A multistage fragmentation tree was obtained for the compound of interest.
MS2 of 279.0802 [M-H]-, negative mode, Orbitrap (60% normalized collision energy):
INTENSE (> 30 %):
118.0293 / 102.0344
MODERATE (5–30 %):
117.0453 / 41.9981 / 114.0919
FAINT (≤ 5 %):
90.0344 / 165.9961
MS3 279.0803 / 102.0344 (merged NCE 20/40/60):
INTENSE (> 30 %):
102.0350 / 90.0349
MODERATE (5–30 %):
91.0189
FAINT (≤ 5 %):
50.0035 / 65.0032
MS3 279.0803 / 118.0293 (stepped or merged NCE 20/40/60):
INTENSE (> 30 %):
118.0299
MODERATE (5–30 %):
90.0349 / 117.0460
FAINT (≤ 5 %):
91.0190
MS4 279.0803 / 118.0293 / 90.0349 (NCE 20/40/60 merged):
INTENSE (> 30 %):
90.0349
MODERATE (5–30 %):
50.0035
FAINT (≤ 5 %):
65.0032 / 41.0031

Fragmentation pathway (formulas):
C13H15N2O3S-, minus C6H11NO3S gives C7H4N-
Formula: C13H16N2O3S
Smiles: CC(C)CCC(=O)NS(=O)(=O)c1cccc(C#N)c1
